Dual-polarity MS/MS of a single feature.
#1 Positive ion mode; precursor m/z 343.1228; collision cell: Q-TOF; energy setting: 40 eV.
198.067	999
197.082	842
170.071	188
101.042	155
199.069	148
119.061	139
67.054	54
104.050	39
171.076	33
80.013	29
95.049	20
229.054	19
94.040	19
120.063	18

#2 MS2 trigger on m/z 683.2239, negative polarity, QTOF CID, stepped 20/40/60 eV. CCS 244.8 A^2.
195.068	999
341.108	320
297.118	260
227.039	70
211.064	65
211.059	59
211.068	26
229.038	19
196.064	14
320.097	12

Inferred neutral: 342.1155 from 343.1228 as [M+H]+; 342.1156 from 683.2239 as [2M-H]-
Which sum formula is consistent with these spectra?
C17H18N4O2S
Annotate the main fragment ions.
from the [M+H]+ precursor, 197.082 C11H9N4+; 101.042 C5H9S+; 67.054 C5H7+
What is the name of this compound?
2-({3-phenyl-[1,2,4]triazolo[4,3-b]pyridazin-6-yl}sulfanyl)hexanoic acid
Predicted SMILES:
c1(SC(CCCC)C(=O)O)ccc2nnc(-c3ccccc3)n2n1
